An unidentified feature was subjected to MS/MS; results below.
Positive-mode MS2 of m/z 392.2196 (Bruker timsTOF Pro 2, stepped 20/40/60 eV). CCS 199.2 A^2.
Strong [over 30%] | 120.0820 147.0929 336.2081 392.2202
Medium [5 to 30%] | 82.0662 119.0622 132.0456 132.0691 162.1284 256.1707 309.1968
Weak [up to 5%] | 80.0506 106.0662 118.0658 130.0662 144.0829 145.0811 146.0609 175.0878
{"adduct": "[M+H]+", "formula": "C21H25N7O", "smiles": "O=C(C1CCN(c2ccc3nnnn3n2)CC1)N1CCCCCc2ccccc21", "name": "1-(1-{[1,2,3,4]tetrazolo[1,5-b]pyridazin-6-yl}piperidine-4-carbonyl)-1,2,3,4,5,6-hexahydro-1-benzazocine"}
